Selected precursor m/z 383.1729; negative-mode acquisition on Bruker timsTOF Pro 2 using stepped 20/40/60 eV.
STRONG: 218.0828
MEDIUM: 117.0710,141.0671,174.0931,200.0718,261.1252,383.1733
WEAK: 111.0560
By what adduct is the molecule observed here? [M-H]-
Monoisotopic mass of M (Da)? 384.1798
Formulas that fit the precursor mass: C20H24N4O4 (+1.1 ppm), C14H25N8O3P (+3.8 ppm), C16H32O8S (-4.2 ppm); 82 CHNOPSFCl formulas within 10 ppm
Which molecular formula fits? C20H24N4O4
Assign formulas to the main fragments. 261.1252 C14H17N2O3-; 218.0828 C12H12NO3-; 200.0718 C12H10NO2-; 174.0931 C11H12NO-; 141.0671 C6H9N2O2-; 117.0710 C9H9-
In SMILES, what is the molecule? c12cc(C(=O)NCC(=O)N3CCOC(C)C3c3nc(C)no3)ccc1CCC2
